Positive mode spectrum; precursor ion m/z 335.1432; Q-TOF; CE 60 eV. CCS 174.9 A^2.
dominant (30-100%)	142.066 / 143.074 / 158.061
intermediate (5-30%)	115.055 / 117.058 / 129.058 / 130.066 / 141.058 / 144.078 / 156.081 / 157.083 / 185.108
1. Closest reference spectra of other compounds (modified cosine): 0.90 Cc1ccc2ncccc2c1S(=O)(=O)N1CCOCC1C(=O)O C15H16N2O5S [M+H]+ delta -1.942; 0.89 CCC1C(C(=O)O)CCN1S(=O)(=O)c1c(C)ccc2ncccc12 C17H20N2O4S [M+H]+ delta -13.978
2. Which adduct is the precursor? [M+H]+
3. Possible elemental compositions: C17H22N2O3S (+2.4 ppm), C18H23O4P (+7.6 ppm), C12H26ClF2N2O2P (-8.8 ppm); 63 CHNOPSFCl formulas within 10 ppm
4. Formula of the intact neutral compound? C17H22N2O3S
5. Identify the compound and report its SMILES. c1cc2ncccc2c(S(=O)(=O)N2CCOCC2(C)CC)c1C
